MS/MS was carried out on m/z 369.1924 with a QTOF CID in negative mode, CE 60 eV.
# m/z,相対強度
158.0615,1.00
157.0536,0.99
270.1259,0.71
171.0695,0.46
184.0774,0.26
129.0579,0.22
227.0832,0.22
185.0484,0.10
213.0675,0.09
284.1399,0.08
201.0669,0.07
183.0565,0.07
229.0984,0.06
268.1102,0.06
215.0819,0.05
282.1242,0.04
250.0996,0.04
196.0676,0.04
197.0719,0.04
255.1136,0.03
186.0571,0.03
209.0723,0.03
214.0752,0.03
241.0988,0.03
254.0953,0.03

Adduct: [M-H]-
Formula: C20H26N4O3
Smiles: Cc1cccc2c(O)c(C(=O)N3CCN(CC(=O)NC(C)C)CC3)cnc12
